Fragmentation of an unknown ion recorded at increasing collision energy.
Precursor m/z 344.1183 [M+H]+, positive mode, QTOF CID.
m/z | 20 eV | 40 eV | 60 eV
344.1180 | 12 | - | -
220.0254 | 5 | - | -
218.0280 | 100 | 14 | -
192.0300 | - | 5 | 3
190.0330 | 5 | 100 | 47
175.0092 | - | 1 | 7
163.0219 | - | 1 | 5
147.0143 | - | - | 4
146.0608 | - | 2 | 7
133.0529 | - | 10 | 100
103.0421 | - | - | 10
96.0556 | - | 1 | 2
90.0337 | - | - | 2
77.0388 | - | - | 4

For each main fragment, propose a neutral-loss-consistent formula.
218.0280 C11H8NO2S+; 190.0330 C10H8NOS+
What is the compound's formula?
C16H17N5O2S
Compound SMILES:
COc1ccc(-c2ncc(C(=O)N(C)Cc3ncnn3C)s2)cc1
Title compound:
2-(4-methoxyphenyl)-N-methyl-N-[(1-methyl-1H-1,2,4-triazol-5-yl)methyl]-1,3-thiazole-5-carboxamide
